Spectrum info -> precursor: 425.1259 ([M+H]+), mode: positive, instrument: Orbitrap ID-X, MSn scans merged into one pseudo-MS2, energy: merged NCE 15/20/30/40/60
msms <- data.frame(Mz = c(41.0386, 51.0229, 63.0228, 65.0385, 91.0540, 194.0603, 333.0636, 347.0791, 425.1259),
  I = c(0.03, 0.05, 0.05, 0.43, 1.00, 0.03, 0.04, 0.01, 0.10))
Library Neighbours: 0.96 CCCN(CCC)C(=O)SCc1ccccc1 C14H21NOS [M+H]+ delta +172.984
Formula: C23H21ClN2O4
Fragments: 333.0636 C16H14ClN2O4+; 91.0540 C7H7+; 51.0229 C4H3+
Diagnostic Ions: 91.0540 = benzyl/tropylium
Smiles: O=C(c1cc(=O)c(OCc2ccccc2)co1)N1CCN(c2cccc(Cl)c2)CC1
